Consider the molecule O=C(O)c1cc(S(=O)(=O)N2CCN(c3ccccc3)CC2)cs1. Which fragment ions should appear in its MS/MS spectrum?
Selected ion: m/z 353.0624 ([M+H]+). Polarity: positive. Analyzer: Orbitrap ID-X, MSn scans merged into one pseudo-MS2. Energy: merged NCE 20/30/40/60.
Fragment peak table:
(51.0229 178)(C4H3+) (77.0385 301)(C6H5+) (91.0542 44)(C7H7+) (95.0491 266) (103.0542 58)(C8H7+) (104.0494 188)(C7H6N+) (105.0447 44) (105.0573 130)(C7H7N+) (118.0651 54)(C8H8N+) (120.0807 1000)(C8H10N+) (162.1153 206)(C10H14N2+) (353.0628 53)(C15H17N2O4S2+)
